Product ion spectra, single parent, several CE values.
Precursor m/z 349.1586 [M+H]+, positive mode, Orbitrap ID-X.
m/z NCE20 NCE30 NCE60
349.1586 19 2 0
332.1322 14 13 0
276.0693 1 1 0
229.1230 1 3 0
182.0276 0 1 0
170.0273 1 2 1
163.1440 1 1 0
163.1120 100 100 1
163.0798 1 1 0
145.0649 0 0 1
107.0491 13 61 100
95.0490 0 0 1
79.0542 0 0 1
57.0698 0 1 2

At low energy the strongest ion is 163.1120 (C11H15O+), but at high energy 107.0491 (C7H7O+) outgrows it.
1. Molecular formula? C18H24N2O3S
2. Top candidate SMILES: CCCCOc1ccc(CCC=C2SC(=O)N(CCN)C2=O)cc1
